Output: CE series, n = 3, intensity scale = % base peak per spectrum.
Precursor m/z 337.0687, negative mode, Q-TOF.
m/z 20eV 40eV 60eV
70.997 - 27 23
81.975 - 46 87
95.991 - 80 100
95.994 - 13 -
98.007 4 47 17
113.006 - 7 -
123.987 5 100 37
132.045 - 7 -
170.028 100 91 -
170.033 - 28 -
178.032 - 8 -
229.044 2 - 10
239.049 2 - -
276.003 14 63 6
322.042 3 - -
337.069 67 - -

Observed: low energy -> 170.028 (C7H8NO2S-) base peak; high energy -> 95.991 (C4H2NS-) base peak.
- Give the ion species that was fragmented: [M-H]-
- Label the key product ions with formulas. 276.003 C12H8N2O2S2-; 170.028 C7H8NO2S-; 123.987 C5H2NOS-; 98.007 C4H4NS-; 95.991 C4H2NS-
- What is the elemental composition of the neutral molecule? C15H18N2O3S2
- What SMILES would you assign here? CCOC(=O)c1sc(C(C)NC(=O)c2cscc2C)nc1C
